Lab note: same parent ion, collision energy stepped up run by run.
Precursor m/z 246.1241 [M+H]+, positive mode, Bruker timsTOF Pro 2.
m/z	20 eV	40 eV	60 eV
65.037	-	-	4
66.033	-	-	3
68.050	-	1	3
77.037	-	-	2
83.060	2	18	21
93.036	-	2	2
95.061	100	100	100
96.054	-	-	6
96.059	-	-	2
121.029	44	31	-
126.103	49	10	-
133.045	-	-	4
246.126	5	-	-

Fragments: 126.103 C6H12N3+; 121.029 C7H5O2+; 95.061 C5H7N2+; 83.060 C4H7N2+
Formula: C13H15N3O2
Smiles: CN(Cc1cnn(C)c1)C(=O)c1ccccc1O
